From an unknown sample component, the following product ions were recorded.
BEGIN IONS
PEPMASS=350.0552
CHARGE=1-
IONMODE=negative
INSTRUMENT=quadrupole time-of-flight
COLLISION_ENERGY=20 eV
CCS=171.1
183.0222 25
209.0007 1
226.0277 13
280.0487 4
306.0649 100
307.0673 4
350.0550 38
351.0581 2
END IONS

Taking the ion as [M-H]-, the neutral mass is 350.0552 + 1.0073 = 351.0625 Da.
formula_candidates=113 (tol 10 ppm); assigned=C15H14ClN3O5; error=+0.8 ppm; rdbe=10
Peak-by-peak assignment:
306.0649 C14H13ClN3O3-, loss of carbon dioxide (CO2)
280.0487 C12H11ClN3O3-, loss of C3H2O2
226.0277 C10H9ClNO3-, loss of C5H4N2O2
183.0222 C9H8ClO2-, loss of C6H5N3O3
Possible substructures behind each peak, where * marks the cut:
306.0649 *Cn1ccc(NC(=O)Cc2cc(Cl)c3c(c2)OCCO3)n1
226.0277 *NC(=O)Cc1cc(Cl)c2c(c1)OCCO2
183.0222 *Cc1cc(Cl)c2c(c1)OCCO2
Solution: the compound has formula C15H14ClN3O5 and SMILES O=C(O)Cn1ccc(NC(=O)Cc2cc(Cl)c3c(c2)OCCO3)n1.
